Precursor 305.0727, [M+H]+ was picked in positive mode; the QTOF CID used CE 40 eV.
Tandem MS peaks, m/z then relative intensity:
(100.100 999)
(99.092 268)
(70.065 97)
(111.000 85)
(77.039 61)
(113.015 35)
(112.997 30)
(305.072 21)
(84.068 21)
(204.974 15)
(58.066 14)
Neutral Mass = 304.0648
Precursor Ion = C12H18ClN2O3S+
Diagnostic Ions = 77.039 = phenyl
Formula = C12H17ClN2O3S
Groups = methoxy; tertiary amine; sulfonamide; benzene ring; piperazine; aryl chloride
Smiles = COc1ccc(Cl)cc1S(=O)(=O)N1CCN(C)CC1
